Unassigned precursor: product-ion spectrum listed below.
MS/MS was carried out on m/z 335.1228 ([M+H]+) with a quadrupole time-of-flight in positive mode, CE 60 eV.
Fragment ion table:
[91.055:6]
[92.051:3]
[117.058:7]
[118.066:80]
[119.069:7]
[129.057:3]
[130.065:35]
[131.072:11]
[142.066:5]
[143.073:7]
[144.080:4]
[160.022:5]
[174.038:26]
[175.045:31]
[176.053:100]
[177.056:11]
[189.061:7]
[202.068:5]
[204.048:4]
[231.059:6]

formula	C17H19FN2O2S
groups	amide, pyridine, thiophene
smiles	Cc1cnccc1-c1ccc(C(=O)N2CCCOC(CF)C2)s1
